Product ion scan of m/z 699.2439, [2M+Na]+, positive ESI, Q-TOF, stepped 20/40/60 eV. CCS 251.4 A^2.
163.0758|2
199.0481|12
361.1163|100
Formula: C19H18N2O4
Fragments: 361.1163 C19H18N2NaO4+, 199.0481 C9H8N2NaO2+
Smiles: CC(C)(NC(=O)Cc1noc2ccccc12)c1ccc2c(c1)OCO2
